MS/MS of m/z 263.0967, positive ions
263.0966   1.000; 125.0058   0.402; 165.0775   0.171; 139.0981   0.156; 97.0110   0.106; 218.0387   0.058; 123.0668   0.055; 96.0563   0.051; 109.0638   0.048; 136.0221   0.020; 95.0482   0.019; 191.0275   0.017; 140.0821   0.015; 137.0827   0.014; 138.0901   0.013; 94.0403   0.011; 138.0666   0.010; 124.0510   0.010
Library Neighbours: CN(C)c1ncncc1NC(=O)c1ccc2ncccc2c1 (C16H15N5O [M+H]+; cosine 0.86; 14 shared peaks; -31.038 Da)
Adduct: [M+H]+
Neutral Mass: 262.0888
Formula: C12H14N4OS
Fragments: 218.0387 C10H8N3OS+; 165.0775 C7H9N4O+; 139.0981 C6H11N4+; 125.0058 C6H5OS+; 123.0668 C5H7N4+; 97.0110 C5H5S+; 96.0563 C4H6N3+
Neutral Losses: C2H7N (dimethylamine or ethylamine) to 218.0387
Groups: amide; thiophene; pyrimidine
Smiles: Cc1cscc1C(=O)Nc1cncnc1N(C)C
Instrument: Bruker timsTOF Pro 2
Collision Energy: stepped 20/40/60 eV
Ccs: 161.7
